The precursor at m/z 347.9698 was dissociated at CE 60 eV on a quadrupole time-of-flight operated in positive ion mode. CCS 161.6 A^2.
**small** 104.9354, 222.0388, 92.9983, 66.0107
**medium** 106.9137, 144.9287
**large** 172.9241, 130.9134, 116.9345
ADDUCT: [M+H]+
FORMULA: C15H10BrNO2S
SMILES: O=C(Nc1ccccc1-c1cccs1)c1ccoc1Br
